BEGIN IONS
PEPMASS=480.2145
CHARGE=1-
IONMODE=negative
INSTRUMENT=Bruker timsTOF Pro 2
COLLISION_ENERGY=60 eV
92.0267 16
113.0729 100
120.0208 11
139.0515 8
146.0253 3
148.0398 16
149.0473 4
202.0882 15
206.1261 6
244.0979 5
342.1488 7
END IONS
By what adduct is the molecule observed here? [M+HCOO]-
Molecular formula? C25H29N3O4
SMILES: NC(=O)C1CCCN1C(=O)C1CCN(C(=O)c2ccc(OCc3ccccc3)cc2)CC1
